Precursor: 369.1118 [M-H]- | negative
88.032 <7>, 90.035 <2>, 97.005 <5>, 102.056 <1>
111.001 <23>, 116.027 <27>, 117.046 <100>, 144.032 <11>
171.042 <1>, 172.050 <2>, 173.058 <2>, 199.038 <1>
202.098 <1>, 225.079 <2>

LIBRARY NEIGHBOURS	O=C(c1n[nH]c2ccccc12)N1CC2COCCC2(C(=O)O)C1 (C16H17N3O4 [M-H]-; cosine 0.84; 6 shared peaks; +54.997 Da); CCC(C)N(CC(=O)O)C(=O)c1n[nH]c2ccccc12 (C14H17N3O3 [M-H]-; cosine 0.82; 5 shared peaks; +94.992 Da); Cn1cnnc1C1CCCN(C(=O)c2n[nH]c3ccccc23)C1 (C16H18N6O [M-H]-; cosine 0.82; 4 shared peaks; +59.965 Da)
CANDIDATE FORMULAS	C19H19ClN4O2 (-1.6 ppm), C10H21F3N2O9 (-2.3 ppm), C12H16ClFN10O (+2.6 ppm), C14H16F2N6O4 (-2.8 ppm); 121 CHNOPSFCl formulas within 10 ppm
FORMULA	C19H19ClN4O2
FRAGMENTS	117.046 C7H5N2-, 111.001 C6H4Cl-, 88.032 C7H4-
SMILES	CCN(CC(=O)NCc1ccc(Cl)cc1)C(=O)c1n[nH]c2ccccc12
NAME	N-[(4-chlorophenyl)methyl]-2-[N-ethyl-1-(1H-indazol-3-yl)formamido]acetamide
INSTRUMENT	Bruker timsTOF Pro 2
COLLISION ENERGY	60 eV
CCS	189.6
